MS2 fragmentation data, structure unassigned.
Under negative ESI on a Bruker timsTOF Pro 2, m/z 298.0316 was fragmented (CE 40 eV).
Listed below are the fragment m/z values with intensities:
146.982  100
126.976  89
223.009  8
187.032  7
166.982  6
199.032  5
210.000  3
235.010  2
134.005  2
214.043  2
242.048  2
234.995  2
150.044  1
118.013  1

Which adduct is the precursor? [M-H]-
Which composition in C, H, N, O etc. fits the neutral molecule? C11H8ClF2N5O
What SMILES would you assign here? O=C(NC1(c2nnn[nH]2)CC1)c1cc(F)c(Cl)cc1F
